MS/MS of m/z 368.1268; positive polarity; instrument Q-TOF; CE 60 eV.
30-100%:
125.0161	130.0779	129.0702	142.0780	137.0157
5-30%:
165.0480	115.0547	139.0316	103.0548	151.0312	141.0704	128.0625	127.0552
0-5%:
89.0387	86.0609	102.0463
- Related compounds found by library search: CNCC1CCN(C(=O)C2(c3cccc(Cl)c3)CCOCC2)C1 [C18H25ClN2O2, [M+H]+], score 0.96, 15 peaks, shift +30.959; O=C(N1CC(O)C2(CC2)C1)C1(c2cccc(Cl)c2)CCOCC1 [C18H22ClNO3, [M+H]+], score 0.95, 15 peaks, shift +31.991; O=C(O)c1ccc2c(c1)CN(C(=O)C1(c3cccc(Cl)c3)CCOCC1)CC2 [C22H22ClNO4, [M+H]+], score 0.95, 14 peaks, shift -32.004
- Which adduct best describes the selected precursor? [M+H]+
- Proposed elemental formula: C18H22ClNO5
- Identify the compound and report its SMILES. OC(=O)CC1CN(C(=O)C2(c3cccc(Cl)c3)CCOCC2)CCO1
